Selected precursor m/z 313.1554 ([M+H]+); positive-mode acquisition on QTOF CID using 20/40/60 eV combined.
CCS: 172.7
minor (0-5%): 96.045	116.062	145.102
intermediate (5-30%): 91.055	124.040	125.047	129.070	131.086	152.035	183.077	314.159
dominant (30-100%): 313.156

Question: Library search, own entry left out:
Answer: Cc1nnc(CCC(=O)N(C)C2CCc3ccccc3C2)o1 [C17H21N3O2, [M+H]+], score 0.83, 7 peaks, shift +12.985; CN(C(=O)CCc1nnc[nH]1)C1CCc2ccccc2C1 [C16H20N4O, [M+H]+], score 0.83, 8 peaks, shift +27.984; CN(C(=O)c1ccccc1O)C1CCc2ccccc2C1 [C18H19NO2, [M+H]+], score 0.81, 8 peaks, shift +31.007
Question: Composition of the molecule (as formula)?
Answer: C18H20N2O3
Question: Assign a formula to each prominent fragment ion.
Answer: 152.035 C7H6NO3+, 131.086 C10H11+, 91.055 C7H7+
Question: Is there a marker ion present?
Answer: 91.055 = benzyl/tropylium
Question: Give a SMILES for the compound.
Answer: C(=O)(c1c[nH]c(=O)cc1OC)N(C)CC1CCc2ccccc21
